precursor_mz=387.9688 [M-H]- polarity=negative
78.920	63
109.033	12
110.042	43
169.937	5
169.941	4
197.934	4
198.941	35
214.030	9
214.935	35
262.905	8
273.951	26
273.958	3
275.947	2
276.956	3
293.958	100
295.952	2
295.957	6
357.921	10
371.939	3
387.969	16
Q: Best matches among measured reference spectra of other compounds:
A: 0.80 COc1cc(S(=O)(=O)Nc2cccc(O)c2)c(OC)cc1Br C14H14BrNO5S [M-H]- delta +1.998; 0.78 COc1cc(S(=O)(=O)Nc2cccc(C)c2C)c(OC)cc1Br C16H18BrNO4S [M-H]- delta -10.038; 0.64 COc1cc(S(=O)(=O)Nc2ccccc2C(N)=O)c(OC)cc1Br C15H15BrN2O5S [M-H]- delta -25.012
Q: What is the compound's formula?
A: C14H13BrFNO4S
Q: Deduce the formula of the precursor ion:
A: C14H12BrFNO4S-
Q: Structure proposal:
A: COc1cc(S(=O)(=O)Nc2ccc(F)cc2)c(OC)cc1Br
Q: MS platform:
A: Bruker timsTOF Pro 2
Q: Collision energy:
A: 40 eV
Q: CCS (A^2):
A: 174.0
